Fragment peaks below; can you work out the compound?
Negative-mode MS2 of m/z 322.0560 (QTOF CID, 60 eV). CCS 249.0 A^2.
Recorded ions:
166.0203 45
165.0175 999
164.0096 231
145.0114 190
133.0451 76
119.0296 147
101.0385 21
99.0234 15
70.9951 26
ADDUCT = [M-H]-
FORMULA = C15H14FNO4S
SMILES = Cc1c(C(=O)N2CCOCC2C(=O)O)sc2cccc(F)c12
